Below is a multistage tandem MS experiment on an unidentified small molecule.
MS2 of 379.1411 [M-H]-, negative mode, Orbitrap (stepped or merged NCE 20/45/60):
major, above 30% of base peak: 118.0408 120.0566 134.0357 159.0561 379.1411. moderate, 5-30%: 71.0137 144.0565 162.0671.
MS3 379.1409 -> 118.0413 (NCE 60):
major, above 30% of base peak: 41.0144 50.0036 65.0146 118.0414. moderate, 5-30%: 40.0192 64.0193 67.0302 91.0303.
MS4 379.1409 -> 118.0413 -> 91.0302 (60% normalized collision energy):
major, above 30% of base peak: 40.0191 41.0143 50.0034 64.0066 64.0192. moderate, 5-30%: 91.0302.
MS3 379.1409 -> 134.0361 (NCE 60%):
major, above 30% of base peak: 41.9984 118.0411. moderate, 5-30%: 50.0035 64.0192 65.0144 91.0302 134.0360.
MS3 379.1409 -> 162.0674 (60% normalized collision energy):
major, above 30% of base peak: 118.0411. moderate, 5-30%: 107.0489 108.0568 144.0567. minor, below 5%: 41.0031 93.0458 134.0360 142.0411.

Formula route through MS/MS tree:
C20H19N4O4- -(C14H15NO4)-> C6H4N3- -(CHN)-> C5H3N2-
C20H19N4O4- -(C14H15NO3)-> C6H4N3O-
C20H19N4O4- -(C12H11NO3)-> C8H8N3O-
So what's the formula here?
C20H20N4O4
Can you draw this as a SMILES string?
COc1ccccc1N1CC(C(=O)N2CCC(=O)Nc3ccncc32)CC1=O
